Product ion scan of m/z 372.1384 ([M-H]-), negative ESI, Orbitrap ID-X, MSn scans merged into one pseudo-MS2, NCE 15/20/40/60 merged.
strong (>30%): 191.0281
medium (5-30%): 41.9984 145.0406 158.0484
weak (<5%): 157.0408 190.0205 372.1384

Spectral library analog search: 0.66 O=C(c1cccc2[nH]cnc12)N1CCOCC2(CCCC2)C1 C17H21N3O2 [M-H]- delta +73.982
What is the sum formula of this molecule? C19H23N3O3S
Notable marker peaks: 41.9984 = cyanate
Putative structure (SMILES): O=C(CCSCc1nc(=O)c2ccccc2[nH]1)N1C2CCC1CC(O)C2
